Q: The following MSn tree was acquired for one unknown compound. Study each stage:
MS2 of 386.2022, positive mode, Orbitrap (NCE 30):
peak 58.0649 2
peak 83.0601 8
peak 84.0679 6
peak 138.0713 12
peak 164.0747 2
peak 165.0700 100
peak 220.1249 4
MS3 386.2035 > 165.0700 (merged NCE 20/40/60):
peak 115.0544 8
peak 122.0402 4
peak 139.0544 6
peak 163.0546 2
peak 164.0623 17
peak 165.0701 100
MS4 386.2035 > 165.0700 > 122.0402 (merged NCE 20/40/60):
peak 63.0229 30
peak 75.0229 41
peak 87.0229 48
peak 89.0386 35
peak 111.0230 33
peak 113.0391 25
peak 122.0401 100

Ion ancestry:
C25H25FN3+ -(C12H16FN3)-> C13H9+
Determine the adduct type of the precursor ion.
[M+H]+
Neutral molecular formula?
C25H24FN3
Tentative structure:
c1ccc2c(c1)C(N1CCN(N=C(C)c3ccc(F)cc3)CC1)c1ccccc1-2
